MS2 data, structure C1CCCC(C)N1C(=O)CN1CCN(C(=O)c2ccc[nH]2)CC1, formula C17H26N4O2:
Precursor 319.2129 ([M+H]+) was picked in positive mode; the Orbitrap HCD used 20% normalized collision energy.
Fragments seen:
99.0917 7
192.1133 38
226.1917 100
319.2131 34
